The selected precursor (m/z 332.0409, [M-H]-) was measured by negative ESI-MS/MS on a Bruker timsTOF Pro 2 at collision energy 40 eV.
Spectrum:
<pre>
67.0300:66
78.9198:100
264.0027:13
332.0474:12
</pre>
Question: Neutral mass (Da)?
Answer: 333.0477
Question: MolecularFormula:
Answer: C15H16BrN3O
Question: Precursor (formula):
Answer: C15H15BrN3O-
Question: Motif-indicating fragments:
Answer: 78.9198 = bromide
Question: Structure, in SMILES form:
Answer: O=C(NC1CCCC1n1ccnc1)c1ccc(Br)cc1
